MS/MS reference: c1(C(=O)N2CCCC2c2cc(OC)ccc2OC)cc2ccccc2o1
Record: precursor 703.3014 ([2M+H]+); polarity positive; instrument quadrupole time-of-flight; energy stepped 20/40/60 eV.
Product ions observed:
m/z|RelativeIntensity|assignment
352.155|100|C21H22NO4+
215.085|3|
214.088|31|C13H12NO2+
191.107|22|C12H15O2+
174.055|2|C10H8NO2+
145.036|2|
145.029|17|C9H5O2+
